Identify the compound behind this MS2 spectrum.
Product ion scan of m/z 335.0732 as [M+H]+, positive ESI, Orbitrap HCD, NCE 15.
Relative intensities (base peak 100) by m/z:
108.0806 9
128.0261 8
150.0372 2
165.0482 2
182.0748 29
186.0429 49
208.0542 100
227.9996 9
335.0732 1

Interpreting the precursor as [M+H]+ gives M = 335.0732 - 1.0073, i.e. 334.0659 Da.
formula_candidates=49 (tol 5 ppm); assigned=C15H15ClN4OS; error=+1.2 ppm; rdbe=10
Main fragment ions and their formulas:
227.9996 C8H7ClN3OS+, loss of C7H9N
208.0542 C9H10N3OS+, loss of C6H6ClN
186.0429 C7H9ClN3O+, loss of C8H7NS
182.0748 C8H12N3S+, loss of C7H4ClNO
108.0806 C7H10N+, loss of C8H6ClN3OS
Matched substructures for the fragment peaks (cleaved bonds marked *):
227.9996 *C(=S)NNC(=O)Nc1ccc(Cl)cc1
208.0542 *C(=O)NNC(=S)Nc1ccc(C)cc1
186.0429 *NNC(=O)Nc1ccc(Cl)cc1
182.0748 *NNC(=S)Nc1ccc(C)cc1
Identified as Cc1ccc(NC(=S)NNC(=O)Nc2ccc(Cl)cc2)cc1 (molecular formula C15H15ClN4OS).
